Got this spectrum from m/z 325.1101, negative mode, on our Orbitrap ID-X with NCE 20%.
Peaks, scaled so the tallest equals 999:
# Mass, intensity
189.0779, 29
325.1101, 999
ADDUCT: [M-H]-
FORMULA: C17H15FN4O2
SMILES: O=C(Cc1ccccc1F)N1CCc2c(nc3cc[nH]n3c2=O)C1
